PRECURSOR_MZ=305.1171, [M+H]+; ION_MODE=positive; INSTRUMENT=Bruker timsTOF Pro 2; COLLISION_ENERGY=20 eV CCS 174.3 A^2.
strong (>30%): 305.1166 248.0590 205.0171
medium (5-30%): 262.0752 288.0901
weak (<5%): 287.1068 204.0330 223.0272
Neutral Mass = 304.1091
Formula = C15H17ClN4O
Precursor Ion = C15H18ClN4O+
Rdbe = 9
Smiles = CC1CN(C(=O)c2ccn(-c3cccc(Cl)c3)n2)CCN1
